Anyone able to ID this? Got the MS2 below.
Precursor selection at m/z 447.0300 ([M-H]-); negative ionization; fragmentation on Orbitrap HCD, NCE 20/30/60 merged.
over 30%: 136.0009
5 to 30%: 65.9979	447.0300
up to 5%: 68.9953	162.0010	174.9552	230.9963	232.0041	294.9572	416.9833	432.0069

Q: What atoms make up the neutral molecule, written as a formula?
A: C17H15F3N2O5S2
Q: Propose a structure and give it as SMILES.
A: COc1ccc(NS(=O)(=O)c2cc(-c3cc(C(F)(F)F)on3)sc2C)cc1OC
